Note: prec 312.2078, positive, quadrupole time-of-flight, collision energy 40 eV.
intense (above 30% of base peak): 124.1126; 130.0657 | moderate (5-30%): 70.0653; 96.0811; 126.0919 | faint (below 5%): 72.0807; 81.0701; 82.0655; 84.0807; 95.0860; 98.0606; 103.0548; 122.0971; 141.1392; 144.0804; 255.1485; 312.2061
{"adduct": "[M+H]+", "formula": "C19H25N3O", "smiles": "O=C(CCc1c[nH]c2ccccc12)NC1CCN(C2CC2)CC1"}
